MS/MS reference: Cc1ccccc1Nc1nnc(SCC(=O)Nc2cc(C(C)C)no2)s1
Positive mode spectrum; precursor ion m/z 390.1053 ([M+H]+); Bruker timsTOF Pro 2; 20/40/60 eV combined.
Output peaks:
m/z | relative abundance (%)
68.013 | 5
91.054 | 13
106.065 | 5
116.050 | 4
117.057 | 6
118.064 | 4
127.087 | 18
131.061 | 7
132.069 | 18
134.060 | 11
150.038 | 50
160.087 | 6
188.082 | 11
222.016 | 3
264.027 | 100
266.023 | 10
390.104 | 5
CCS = 200.3
